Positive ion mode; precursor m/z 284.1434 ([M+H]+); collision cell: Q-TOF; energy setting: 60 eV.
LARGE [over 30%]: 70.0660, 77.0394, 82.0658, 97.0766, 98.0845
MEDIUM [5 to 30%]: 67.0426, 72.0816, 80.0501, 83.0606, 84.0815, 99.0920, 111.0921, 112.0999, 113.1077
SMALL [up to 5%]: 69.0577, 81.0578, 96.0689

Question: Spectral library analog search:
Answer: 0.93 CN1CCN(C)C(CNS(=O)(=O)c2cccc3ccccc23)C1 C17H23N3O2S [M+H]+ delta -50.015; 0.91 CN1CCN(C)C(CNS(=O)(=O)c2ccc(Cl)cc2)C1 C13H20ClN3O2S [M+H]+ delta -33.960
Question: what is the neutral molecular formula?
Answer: C13H21N3O2S
Question: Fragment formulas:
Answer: 113.1077 C6H13N2+, 112.0999 C6H12N2+, 98.0845 C5H10N2+, 97.0766 C5H9N2+, 84.0815 C5H10N+, 82.0658 C5H8N+, 77.0394 C6H5+, 70.0660 C4H8N+
Question: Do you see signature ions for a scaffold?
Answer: 77.0394 = phenyl
Question: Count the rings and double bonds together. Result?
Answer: 5
Question: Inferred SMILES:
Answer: C1CN(C)C(CNS(=O)(=O)c2ccccc2)CN1C
